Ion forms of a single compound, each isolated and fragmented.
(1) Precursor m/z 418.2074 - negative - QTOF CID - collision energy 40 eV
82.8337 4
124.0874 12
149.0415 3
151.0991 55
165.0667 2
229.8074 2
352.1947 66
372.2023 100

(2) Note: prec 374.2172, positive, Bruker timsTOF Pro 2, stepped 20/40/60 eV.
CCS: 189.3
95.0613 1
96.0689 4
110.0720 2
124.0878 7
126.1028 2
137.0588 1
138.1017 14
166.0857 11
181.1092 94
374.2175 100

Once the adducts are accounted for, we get 373.2092 from 418.2074 as [M+HCOO]-; 373.2099 from 374.2172 as [M+H]+.
FORMULA	C17H26F3N5O
FRAGMENTS	from the [M+H]+ precursor, 181.1092 C8H13N4O+; 166.0857 C7H11F3N+; 138.1017 C7H12N3+
SMILES	c1(CNC(=O)N2CCC(C(F)(F)F)C3(CCC3)C2)cnc(N(C)C)n1C
